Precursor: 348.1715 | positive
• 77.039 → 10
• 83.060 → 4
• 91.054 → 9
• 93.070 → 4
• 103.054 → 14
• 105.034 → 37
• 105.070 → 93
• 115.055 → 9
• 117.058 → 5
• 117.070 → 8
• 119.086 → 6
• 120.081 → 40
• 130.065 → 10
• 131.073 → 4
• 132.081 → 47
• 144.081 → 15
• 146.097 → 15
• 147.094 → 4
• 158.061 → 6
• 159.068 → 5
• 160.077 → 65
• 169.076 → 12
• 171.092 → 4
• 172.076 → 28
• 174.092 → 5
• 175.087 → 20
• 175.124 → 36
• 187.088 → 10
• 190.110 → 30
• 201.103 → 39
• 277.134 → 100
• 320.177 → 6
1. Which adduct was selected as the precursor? [M+H]+
2. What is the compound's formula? C21H21N3O2
3. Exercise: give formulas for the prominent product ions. 277.134 C18H17N2O+; 160.077 C10H10NO+; 132.081 C9H10N+; 120.081 C8H10N+; 105.070 C8H9+
4. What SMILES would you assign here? Cc1ccccc1C1C(=O)NCCN1Cc1cc(-c2ccccc2)on1
5. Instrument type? Bruker timsTOF Pro 2
6. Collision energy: 40 eV
7. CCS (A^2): 188.2
